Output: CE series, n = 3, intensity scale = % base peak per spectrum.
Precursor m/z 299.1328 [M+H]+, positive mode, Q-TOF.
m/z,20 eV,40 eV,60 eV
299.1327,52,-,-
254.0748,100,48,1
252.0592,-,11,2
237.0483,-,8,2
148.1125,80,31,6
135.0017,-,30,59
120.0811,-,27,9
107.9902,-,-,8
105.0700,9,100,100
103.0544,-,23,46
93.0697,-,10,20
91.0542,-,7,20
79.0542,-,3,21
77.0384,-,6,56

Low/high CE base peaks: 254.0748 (C14H12N3S+) / 105.0700 (C8H9+).
formula: C16H18N4S
smiles: CN(C)Cc1ccccc1CNc1ncnc2ccsc12
name: N-({2-[(dimethylamino)methyl]phenyl}methyl)thieno[3,2-d]pyrimidin-4-amine
